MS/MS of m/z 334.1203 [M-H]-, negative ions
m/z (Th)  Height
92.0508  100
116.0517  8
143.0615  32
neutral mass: 335.1270
formula: C19H17N3O3
fragments: 143.0615 C9H7N2-, 116.0517 C8H6N-
name: 3-phenyl-3-[(1-phenyl-1H-pyrazol-3-yl)formamido]propanoic acid
smiles: O=C(O)CC(NC(=O)c1ccn(-c2ccccc2)n1)c1ccccc1
instrument: Bruker timsTOF Pro 2
collision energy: 60 eV
ccs: 191.0
